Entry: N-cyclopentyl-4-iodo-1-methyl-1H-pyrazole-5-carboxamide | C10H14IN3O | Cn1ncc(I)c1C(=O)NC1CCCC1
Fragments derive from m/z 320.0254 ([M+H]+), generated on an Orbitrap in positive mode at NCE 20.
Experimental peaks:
m/e|abundance|ion
320.0252|1000|C10H15IN3O+
251.9627|506|C5H7IN3O+
208.9569|408|C4H6IN2+
234.9360|67|C5H4IN2O+
69.0696|51|C5H9+
